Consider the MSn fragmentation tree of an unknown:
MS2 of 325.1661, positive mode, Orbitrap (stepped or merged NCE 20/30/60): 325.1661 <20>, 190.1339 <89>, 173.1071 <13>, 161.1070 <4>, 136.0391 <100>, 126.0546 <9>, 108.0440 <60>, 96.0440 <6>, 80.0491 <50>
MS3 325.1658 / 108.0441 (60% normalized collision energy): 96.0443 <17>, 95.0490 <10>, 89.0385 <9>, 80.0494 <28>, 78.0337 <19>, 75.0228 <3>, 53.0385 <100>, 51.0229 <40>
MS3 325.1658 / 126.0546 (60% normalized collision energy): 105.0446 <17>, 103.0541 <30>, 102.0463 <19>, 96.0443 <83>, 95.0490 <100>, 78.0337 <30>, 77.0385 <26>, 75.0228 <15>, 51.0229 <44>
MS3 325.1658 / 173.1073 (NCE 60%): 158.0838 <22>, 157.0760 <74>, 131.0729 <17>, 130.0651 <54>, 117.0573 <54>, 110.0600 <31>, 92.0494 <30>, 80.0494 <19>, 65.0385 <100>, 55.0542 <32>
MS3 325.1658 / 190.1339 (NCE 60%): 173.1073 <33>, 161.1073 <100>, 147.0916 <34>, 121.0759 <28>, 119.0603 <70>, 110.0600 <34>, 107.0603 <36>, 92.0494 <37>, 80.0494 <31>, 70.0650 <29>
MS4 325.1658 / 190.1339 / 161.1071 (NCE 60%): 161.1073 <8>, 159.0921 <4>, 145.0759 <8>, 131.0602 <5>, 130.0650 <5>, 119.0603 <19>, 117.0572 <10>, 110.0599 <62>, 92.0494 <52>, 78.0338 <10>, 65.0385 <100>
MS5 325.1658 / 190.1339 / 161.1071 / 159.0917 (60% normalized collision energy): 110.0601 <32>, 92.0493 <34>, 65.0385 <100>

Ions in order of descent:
C18H21N4O2+, minus C12H15N3O gives C6H6NO+
C18H21N4O2+, minus C7H8N2O2 gives C11H13N2+
C18H21N4O2+, minus C7H5NO2 gives C11H16N3+, minus CH3N gives C10H13N2+, minus H2 gives C10H11N2+
- Which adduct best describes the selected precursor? [M+H]+
- Proposed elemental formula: C18H20N4O2
- SMILES: O=C(Cn1ccccc1=O)N1Cc2ncccc2N2CCCC2C1
